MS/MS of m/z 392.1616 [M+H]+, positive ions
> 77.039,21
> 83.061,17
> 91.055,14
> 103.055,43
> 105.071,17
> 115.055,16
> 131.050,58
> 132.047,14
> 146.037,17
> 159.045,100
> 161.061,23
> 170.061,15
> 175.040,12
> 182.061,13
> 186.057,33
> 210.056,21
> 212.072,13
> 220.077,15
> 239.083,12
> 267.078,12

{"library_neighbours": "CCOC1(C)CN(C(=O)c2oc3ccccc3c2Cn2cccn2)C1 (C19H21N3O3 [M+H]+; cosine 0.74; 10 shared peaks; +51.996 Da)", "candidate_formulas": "C13H23FN7O4P (+2.6 ppm), C22H21N3O4 (+2.9 ppm), C13H26N7O3PS (-3.1 ppm), C12H31ClN5O3PS (-7.8 ppm), C15H26N3O7P (+8.9 ppm); 112 CHNOPSFCl formulas within 10 ppm", "formula": "C22H21N3O4", "precursor_ion": "C22H22N3O4+", "diagnostic_ions": "77.039 = phenyl", "smiles": "COCc1c(C(=O)Nc2c(C)n(C)n(-c3ccccc3)c2=O)oc2ccccc12", "instrument": "Bruker timsTOF Pro 2", "collision_energy": "60 eV", "ccs": "194.6"}
